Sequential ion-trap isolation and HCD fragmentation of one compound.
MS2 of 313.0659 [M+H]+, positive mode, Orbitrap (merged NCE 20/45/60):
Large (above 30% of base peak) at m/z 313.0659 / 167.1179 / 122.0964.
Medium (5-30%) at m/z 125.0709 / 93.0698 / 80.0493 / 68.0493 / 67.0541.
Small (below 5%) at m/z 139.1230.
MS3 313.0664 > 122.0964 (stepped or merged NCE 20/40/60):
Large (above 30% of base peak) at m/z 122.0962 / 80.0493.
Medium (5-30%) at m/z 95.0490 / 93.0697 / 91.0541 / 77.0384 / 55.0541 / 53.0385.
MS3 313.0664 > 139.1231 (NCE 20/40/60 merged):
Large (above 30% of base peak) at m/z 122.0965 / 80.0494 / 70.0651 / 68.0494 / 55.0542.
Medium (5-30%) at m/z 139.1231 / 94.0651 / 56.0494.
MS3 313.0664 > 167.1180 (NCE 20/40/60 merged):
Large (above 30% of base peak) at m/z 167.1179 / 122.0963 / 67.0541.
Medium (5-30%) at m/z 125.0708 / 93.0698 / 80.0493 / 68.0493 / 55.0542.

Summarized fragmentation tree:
C12H18BrN4O+ -(C4H6BrN3O)-> C8H12N+
C12H18BrN4O+ -(C4H3BrN2O)-> C8H15N2+
C12H18BrN4O+ -(C3H3BrN2)-> C9H15N2O+
1. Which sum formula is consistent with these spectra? C12H17BrN4O
2. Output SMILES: NC(=O)CN1C2CCC1CC(n1cc(Br)cn1)C2
